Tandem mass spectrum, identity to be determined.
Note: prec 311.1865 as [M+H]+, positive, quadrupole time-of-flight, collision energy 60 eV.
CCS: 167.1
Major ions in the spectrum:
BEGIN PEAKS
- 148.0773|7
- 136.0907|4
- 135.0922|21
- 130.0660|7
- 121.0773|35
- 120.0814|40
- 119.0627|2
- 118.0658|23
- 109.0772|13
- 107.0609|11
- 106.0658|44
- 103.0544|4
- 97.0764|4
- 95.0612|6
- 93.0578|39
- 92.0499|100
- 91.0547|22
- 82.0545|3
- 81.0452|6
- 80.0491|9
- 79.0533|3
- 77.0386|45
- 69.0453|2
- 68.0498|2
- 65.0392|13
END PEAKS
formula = C18H22N4O
smiles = O=C(CCCc1cccnc1)N1CCn2nc(C3CC3)cc2C1
